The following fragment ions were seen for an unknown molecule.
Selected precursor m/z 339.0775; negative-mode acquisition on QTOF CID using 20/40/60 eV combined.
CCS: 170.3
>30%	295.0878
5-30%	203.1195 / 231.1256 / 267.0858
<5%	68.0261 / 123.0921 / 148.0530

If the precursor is [M-H]-, then M = 339.0775 + 1.0073 = 340.0848 Da.
There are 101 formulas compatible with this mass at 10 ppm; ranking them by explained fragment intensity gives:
C13H16N4O5S +1.9 ppm, 86%
C12H22FN2O2PS2 +1.0 ppm, 81%
C21H12N2O3 0.0 ppm, 76%
C13H13F5N2O3 +0.4 ppm, 76%
Since C13H16N4O5S explains more fragment intensity than any rival, it was chosen (+1.9 ppm, RDBE 8).
Assign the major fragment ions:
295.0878 C12H15N4O3S-, loss of carbon dioxide (CO2)
68.0261 C2H2N3-, loss of C11H13NO5S
Spectrum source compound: Cc1cc(S(=O)(=O)N2CCCC(n3ccnn3)C2)oc1C(=O)O, C13H16N4O5S.
